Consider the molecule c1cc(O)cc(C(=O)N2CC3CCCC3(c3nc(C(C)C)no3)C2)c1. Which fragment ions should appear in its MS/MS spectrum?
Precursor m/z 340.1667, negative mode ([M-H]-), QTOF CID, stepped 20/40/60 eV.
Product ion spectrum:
strong:
176.0825 [C9H10N3O-]	340.1641
medium:
187.0606	255.1164	297.1130 [C16H15N3O3-]
CCS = 197.6
